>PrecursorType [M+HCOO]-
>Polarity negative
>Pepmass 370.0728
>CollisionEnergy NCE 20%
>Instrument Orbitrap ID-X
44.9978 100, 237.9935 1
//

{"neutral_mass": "325.0749", "formula": "C15H17Cl2N3O", "class": "Phenylpropanoids and polyketides > Cinnamyl alcohols", "smiles": "CC(C)(C)C(O)C(=Cc1ccc(Cl)cc1Cl)n1cncn1", "name": "Diniconazole"}
